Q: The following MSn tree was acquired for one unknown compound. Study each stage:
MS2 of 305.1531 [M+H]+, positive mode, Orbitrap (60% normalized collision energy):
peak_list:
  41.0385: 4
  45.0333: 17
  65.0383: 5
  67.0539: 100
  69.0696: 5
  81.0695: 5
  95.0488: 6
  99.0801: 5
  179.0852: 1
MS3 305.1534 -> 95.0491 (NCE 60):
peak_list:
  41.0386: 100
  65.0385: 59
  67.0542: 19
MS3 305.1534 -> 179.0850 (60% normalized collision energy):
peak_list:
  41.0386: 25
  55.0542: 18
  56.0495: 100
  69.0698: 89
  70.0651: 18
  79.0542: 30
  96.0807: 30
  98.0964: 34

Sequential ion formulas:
C13H25N2O4S+ -(C7H18N2O3S)-> C6H7O+
C13H25N2O4S+ -(C7H10O2)-> C6H15N2O2S+
What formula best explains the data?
C13H24N2O4S
Elucidated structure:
COCC1(C(=O)N2CC(C)C(CS(N)(=O)=O)C2)CCC1
